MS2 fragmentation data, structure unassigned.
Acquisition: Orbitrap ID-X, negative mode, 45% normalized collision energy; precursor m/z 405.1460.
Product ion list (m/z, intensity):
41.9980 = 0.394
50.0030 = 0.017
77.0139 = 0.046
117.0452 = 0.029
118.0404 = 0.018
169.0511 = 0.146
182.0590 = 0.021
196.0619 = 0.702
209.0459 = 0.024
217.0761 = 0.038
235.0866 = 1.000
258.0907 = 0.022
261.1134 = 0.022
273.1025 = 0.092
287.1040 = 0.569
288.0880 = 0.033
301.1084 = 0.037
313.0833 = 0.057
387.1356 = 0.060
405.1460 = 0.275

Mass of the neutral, [M-H]- basis: 405.1460 + 1.0073 = 406.1533 Da
75 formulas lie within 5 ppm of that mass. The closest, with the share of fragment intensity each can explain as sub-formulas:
C10H21F3N8O6 -0.8 ppm, 93%
C20H23FN2O6 -1.8 ppm, 95%
C13H20F2N8O5 +2.0 ppm, 94%
C11H25F2N6O6P -2.1 ppm, 94%
C24H18N6O -2.3 ppm, 100%
C24H18N6O was retained as the molecular formula: -2.3 ppm, RDBE 19, best fragment agreement.
The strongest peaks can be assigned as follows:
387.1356 C24H15N6-, loss of water (H2O)
313.0833 C17H9N6O-, loss of C7H8
287.1040 C16H11N6-, loss of C8H6O
196.0619 C10H6N5-, loss of C14H11NO
41.9980 CNO-, loss of C23H17N5; cyanate
Formula C24H18N6O - structure Cc1ccccc1C(=O)Nc1ccc(-c2ccc3nnc(-c4ccccn4)n3n2)cc1.
